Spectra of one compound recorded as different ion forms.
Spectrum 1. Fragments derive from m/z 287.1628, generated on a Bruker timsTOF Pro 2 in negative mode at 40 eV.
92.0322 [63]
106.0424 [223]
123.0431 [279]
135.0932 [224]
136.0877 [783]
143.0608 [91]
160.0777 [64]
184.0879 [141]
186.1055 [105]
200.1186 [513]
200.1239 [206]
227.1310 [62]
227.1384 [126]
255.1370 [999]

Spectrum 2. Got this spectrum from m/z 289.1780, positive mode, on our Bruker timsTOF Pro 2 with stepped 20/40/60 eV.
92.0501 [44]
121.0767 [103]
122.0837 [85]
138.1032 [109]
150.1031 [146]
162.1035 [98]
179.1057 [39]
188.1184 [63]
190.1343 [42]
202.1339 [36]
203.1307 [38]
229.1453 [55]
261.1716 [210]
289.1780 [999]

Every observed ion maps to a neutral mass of 288.1701 from 287.1628 as [M-H]-, 288.1707 from 289.1780 as [M+H]+.
Elemental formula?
C14H20N6O
Main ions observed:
from the [M-H]- precursor, 255.1370 C13H15N6-; 200.1186 C12H14N3-; 136.0877 C7H10N3-; 135.0932 C8H11N2-; 106.0424 C5H4N3-
Translate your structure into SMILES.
CCc1nc(C)cc(N2CC(OC)C(c3c[nH]nn3)C2)n1
